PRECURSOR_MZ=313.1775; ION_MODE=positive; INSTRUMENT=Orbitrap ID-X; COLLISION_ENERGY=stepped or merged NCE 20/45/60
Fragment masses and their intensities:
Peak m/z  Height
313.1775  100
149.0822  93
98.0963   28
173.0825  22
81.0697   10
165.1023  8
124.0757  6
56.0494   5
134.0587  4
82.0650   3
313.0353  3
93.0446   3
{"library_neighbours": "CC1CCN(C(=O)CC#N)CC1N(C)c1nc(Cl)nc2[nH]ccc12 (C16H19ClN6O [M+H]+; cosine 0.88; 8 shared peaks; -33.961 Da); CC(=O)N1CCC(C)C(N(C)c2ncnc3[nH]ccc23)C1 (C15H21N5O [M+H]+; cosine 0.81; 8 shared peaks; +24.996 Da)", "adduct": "[M+H]+", "formula": "C16H20N6O", "fragments": "173.0825 C9H9N4+; 165.1023 C9H13N2O+; 149.0822 C7H9N4+; 98.0963 C6H12N+; 81.0697 C6H9+", "name": "Tofacitinib", "smiles": "CC1CCN(C(=O)CC#N)CC1N(C)c1ncnc2[nH]ccc12"}
